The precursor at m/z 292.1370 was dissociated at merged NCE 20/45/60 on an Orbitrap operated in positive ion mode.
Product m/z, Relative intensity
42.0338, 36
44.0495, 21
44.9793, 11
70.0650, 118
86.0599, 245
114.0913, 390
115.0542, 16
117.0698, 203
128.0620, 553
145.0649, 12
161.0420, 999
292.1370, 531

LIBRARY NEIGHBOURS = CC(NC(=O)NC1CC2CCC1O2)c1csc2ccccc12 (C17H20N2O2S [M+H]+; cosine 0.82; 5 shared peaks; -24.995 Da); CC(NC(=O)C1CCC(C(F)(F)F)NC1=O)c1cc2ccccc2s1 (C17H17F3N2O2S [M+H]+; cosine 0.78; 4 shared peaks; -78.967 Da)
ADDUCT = [M+H]+
NEUTRAL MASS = 291.1293
FORMULA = C16H21NO2S
CLASS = 1-benzothiophenes
GROUPS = alcohol, tertiary amine, benzene ring, thiophene
SMILES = OC1CN(CCCOCCc2ccc3sccc3c2)C1
NAME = Edonerpic
